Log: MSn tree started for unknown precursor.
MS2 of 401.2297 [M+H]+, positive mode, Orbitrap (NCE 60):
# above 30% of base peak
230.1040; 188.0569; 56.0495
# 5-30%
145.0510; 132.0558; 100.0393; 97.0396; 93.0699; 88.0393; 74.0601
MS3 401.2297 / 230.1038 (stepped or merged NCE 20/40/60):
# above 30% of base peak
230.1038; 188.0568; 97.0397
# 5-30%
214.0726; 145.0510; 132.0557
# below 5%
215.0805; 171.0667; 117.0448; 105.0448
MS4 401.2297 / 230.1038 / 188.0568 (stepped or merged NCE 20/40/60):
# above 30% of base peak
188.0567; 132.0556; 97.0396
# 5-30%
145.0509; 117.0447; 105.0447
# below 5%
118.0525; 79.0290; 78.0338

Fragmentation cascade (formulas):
C20H29N6O3+, minus C9H17NO2 gives C11H12N5O+, minus C3H6 gives C8H6N5O+
Formula	C20H28N6O3
Smiles	CC(C)c1cc(NC(=O)N2CCOC3(CCOCC3)CC2)n(-c2ncccn2)n1
